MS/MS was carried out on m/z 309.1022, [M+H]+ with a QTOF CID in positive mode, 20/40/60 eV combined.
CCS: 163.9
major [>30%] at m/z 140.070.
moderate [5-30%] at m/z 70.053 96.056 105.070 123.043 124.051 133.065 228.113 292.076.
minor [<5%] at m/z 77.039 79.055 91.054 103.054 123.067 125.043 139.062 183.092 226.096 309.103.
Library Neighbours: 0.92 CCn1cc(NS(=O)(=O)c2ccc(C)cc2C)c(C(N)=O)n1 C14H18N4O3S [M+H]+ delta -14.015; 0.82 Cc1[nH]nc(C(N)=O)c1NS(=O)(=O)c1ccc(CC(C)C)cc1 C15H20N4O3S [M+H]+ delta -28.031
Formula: C13H16N4O3S
Fragments: 292.076 C13H14N3O3S+; 139.062 C5H7N4O+; 124.051 C5H6N3O+; 123.067 C5H7N4+; 105.070 C8H9+; 96.056 C4H6N3+; 91.054 C7H7+; 77.039 C6H5+
Smiles: Cc1ccc(C)c(S(=O)(=O)Nc2c(C(N)=O)n[nH]c2C)c1
